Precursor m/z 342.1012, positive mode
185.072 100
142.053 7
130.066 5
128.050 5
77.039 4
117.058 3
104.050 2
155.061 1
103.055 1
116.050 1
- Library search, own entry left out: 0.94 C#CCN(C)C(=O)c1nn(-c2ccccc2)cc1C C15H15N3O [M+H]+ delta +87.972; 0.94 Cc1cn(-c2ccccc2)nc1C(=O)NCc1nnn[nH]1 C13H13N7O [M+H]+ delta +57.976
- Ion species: [M+H]+
- Computed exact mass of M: 341.0931
- Candidate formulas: C11H15F4N5OS (+1.7 ppm), C18H16ClN3O2 (+2.4 ppm), C9H20F4N3O2PS (-3.1 ppm), C21H12FN3O (-7.4 ppm); 79 CHNOPSFCl formulas within 10 ppm
- Write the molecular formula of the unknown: C18H16ClN3O2
- What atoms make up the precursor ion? C18H17ClN3O2+
- Assigned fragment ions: 185.072 C11H9N2O+, 142.053 C9H6N2+, 128.050 C9H6N+, 77.039 C6H5+
- Is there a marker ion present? 77.039 = phenyl
- Give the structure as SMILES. COc1ccc(Cl)c(NC(=O)c2nn(-c3ccccc3)cc2C)c1
- Instrument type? Bruker timsTOF Pro 2
- Energy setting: 20/40/60 eV combined
- Collision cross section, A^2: 181.0
